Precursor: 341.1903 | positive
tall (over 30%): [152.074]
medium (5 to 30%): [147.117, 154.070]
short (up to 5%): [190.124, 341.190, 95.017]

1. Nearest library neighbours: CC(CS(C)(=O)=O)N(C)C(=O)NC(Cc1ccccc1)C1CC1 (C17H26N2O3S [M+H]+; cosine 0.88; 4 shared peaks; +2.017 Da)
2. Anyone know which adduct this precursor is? [M+H]+
3. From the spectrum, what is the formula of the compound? C17H28N2O3S
4. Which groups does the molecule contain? sulfone, urea, benzene ring
5. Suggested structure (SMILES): Cc1cc(C)cc(CC(C)NC(=O)N(C)C(C)CS(C)(=O)=O)c1
6. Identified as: 1-[1-(3,5-dimethylphenyl)propan-2-yl]-3-(1-methanesulfonylpropan-2-yl)-3-methylurea
7. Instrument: Bruker timsTOF Pro 2
8. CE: 20 eV
9. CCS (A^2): 177.5
